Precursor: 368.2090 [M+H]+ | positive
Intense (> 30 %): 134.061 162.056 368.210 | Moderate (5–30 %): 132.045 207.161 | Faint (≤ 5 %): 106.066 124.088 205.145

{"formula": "C20H25N5O2", "smiles": "O=C1COc2ccc(CN3CCC(c4nnc5n4CCCC5)CC3)cc2N1", "instrument": "Bruker timsTOF Pro 2", "collision_energy": "stepped 20/40/60 eV", "ccs": "191.1"}
